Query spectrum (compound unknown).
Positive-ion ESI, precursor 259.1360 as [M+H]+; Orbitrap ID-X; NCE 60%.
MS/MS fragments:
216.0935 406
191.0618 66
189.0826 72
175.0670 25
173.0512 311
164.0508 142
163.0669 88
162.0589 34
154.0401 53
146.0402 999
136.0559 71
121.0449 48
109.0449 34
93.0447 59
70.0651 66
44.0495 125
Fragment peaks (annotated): 216.0935 C12H11FN3+, 173.0512 C10H6FN2+, 109.0449 C7H6F+, 70.0651 C4H8N+, 44.0495 C2H6N+. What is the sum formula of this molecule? C14H15FN4. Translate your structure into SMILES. Fc1ccc(-c2cncc(N3CCNCC3)n2)cc1. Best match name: 2-(4-fluorophenyl)-6-(piperazin-1-yl)pyrazine.
